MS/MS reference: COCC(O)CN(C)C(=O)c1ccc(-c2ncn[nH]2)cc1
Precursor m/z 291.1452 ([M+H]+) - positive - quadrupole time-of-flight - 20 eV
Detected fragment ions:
{102.092, 13}(C5H12NO+) {172.051, 100}(C9H6N3O+) {259.120, 13}(C13H15N4O2+) {260.105, 7}(C13H14N3O3+) {273.135, 12}(C14H17N4O2+) {291.146, 7}(C14H19N4O3+)
Collision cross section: 168.9
